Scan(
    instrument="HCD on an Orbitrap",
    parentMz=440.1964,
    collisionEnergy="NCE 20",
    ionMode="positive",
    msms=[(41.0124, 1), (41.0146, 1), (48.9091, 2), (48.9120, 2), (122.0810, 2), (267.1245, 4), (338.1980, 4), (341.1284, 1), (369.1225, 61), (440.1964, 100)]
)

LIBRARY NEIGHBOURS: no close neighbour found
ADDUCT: [M+H]+
CANDIDATE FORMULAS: C22H26ClN7O (+0.9 ppm), C18H27FN7O3P (-1.3 ppm), C16H27F6N3O4 (-3.3 ppm), C18H34ClN3O5S (-3.7 ppm); 74 CHNOPSFCl formulas within 5 ppm
FORMULA: C22H26ClN7O
PRECURSOR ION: C22H27ClN7O+
FRAGMENTS: 369.1225 C18H18ClN6O+; 338.1980 C19H24N5O+; 267.1245 C15H15N4O+
SMILES: O=C(C1CCCN(c2ccc3[nH]c(C4(n5cc(Cl)cn5)CC4)nc3n2)C1)N1CCCC1
